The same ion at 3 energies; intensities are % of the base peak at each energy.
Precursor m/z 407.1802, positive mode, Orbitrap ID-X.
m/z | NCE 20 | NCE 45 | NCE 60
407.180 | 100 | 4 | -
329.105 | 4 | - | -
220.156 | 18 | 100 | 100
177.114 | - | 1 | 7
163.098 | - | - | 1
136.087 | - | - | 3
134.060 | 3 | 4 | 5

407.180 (C19H22F3N6O+) is most intense at low collision energy but is overtaken by 220.156 (C11H18N5+) at high collision energy.
adduct: [M+H]+
fragments: 220.156 C11H18N5+
formula: C19H21F3N6O
smiles: CC1CN=C2C=C(N3CCN(C(=O)Nc4ccc(C(F)(F)F)cc4)CC3)N=CN21
name: 4-{3-METHYL-2H,3H-IMIDAZO[1,2-C]PYRIMIDIN-7-YL}-N-[4-(TRIFLUOROMETHYL)PHENYL]PIPERAZINE-1-CARBOXAMIDE
